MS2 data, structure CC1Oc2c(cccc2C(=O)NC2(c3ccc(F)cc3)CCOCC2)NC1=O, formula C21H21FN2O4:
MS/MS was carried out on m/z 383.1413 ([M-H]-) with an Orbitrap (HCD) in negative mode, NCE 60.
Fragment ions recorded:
41.9982 = 32 CNO- / 108.0453 = 22 C6H6NO- / 118.0297 = 100 C7H4NO- / 119.0500 = 20 C8H7O- / 134.0609 = 34 C8H8NO- / 144.0454 = 29 C9H6NO- / 162.0559 = 25 C9H8NO2- / 177.0669 = 28 C9H9N2O2-
